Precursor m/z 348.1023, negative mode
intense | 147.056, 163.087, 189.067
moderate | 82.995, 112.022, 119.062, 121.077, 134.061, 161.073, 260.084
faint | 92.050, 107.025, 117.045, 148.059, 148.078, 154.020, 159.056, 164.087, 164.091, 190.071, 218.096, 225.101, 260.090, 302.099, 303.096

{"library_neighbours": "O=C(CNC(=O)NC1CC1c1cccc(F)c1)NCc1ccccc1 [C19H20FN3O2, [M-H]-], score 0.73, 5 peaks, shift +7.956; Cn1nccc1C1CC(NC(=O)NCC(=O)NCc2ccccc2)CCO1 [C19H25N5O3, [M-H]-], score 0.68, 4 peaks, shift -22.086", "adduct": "[M+HCOO]-", "formula": "C15H17N3O2S", "fragments": "189.067 C10H9N2O2-, 163.087 C9H11N2O-, 147.056 C8H7N2O-, 121.077 C7H9N2-, 119.062 C7H7N2-", "smiles": "CC(=O)Nc1cccc(CNC(=O)NCc2cccs2)c1", "name": "N-{3-[({[(thiophen-2-yl)methyl]carbamoyl}amino)methyl]phenyl}acetamide", "instrument": "Bruker timsTOF Pro 2", "collision_energy": "40 eV", "ccs": "181.7"}
